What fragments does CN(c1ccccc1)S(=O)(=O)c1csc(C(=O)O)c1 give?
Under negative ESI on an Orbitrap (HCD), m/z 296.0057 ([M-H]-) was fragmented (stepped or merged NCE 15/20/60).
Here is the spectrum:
strong (>30%): 252.0151 [C11H10NO2S2-]
medium (5-30%): 63.9619 [O2S-] 80.9799 [C4HS-] 81.9878 [C4H2S-] 82.9956 [C4H3S-] 106.0659 [C7H8N-] 146.9575 [C4H3O2S2-] 296.0052 [C12H10NO4S2-]
weak (<5%): 56.9799 64.9698 [HO2S-] 145.9498 [C4H2O2S2-] 188.0533
